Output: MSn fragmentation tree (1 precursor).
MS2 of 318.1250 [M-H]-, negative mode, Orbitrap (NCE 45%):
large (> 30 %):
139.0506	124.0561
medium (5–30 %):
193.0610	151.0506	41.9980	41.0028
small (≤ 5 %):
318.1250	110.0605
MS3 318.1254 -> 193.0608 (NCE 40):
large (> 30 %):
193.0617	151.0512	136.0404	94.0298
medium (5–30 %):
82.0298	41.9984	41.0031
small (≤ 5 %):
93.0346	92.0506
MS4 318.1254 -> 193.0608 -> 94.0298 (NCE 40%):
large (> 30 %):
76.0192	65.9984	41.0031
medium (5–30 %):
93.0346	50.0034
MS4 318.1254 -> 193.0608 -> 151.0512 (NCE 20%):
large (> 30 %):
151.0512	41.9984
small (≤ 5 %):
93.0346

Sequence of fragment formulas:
C16H17FN3O3- -(C7H8FN)-> C9H9N2O3- -(C2H2O)-> C7H7N2O2-
1. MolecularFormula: C16H18FN3O3
2. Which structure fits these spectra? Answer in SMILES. Cc1ccc(NC(=O)CCc2c(C)[nH]c(=O)n(C)c2=O)cc1F
